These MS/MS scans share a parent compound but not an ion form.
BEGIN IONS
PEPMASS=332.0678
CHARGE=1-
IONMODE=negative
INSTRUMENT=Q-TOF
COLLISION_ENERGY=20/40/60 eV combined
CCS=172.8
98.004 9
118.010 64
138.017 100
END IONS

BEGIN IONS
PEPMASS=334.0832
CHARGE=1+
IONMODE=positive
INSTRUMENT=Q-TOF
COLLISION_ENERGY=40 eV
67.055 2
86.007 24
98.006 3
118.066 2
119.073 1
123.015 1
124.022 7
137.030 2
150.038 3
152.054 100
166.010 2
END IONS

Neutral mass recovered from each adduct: 333.0751 from 332.0678 as [M-H]-; 333.0759 from 334.0832 as [M+H]+.
Predicted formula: C16H13F2N3OS
Identify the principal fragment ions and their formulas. from the [M+H]+ precursor, 124.022 C6H6NS+
Report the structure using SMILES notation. N#Cc1cc(F)c(C(=O)NC2(c3nccs3)CCCC2)c(F)c1
